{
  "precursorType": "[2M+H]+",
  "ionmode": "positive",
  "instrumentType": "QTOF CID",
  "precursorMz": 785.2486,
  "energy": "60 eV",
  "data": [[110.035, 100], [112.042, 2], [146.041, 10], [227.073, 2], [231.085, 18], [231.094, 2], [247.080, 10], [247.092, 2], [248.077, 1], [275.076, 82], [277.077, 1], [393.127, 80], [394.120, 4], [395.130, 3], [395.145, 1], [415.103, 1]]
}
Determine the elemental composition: C17H15F3N6O2. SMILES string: Cn1cnc(C(=O)N2CCC(c3nc(-c4ccccc4)no3)(C(F)(F)F)C2)n1.
